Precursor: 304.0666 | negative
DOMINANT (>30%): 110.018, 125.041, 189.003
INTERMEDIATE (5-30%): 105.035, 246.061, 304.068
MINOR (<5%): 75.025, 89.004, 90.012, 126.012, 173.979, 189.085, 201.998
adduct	[M-H]-
formula	C12H16FNO5S
fragments	246.061 C10H13FNO3S-; 189.003 C7H6FO3S-; 125.041 C7H6FO-; 110.018 C6H3FO-; 105.035 C7H5O-
smiles	CCCN(CC(=O)O)S(=O)(=O)c1ccc(OC)c(F)c1
instrument	Bruker timsTOF Pro 2
collision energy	20/40/60 eV combined
ccs	167.5
